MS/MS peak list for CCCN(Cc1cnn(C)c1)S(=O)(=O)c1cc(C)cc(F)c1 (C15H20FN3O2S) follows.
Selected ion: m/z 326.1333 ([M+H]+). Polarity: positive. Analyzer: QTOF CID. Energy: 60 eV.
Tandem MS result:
Big peaks (over 30%): 95.0609 [C5H7N2+],109.0452 [C7H6F+],124.0875
Mid-size peaks (5 to 30%): 68.0504 [C4H6N+],83.0301
Small peaks (up to 5%): 83.0615 [C4H7N2+],89.0392,97.0754 [C5H9N2+]
